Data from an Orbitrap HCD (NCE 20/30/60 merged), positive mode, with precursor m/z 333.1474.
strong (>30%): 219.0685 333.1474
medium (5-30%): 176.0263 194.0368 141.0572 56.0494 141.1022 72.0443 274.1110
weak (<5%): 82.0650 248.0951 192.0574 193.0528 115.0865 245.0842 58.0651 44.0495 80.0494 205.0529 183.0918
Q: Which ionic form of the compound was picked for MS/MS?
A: [M+H]+
Q: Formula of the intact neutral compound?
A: C17H21ClN4O
Q: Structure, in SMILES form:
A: CNC(=O)CN1CCN(c2ccc3ccc(Cl)c(C)c3n2)CC1
